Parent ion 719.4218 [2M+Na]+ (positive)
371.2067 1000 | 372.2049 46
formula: C18H28N4O3
instrument: Bruker timsTOF Pro 2
collision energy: 40 eV
ccs: 276.1
